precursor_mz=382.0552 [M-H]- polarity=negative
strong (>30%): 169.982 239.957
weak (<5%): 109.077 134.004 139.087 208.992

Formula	C15H15ClFN5O2S
Name	7-chloro-5-fluoro-2-[({1-[(oxan-4-yl)methyl]-1H-1,2,3,4-tetrazol-5-yl}methyl)sulfanyl]-1,3-benzoxazole
Smiles	Fc1cc(Cl)c2oc(SCc3nnnn3CC3CCOCC3)nc2c1
Instrument	Bruker timsTOF Pro 2
Collision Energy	60 eV
Ccs	185.8
